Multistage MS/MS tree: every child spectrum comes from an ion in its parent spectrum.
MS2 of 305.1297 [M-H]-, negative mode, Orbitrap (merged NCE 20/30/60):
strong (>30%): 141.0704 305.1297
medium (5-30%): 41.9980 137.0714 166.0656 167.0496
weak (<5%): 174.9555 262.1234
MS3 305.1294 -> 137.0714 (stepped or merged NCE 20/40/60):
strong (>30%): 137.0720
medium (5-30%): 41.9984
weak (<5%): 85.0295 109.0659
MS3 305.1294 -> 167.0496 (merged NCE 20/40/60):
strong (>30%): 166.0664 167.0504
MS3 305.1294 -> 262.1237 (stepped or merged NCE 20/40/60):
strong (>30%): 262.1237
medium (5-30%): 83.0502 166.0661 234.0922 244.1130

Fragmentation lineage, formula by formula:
C19H17N2O2- -(C12H8O)-> C7H9N2O-
C19H17N2O2- -(C7H10N2O)-> C12H7O-
C19H17N2O2- -(CHNO)-> C18H16NO-
- Molecular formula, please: C19H18N2O2
- Structure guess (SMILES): O=C(Cc1cccc2ccccc12)Nc1onc2c1CCCC2
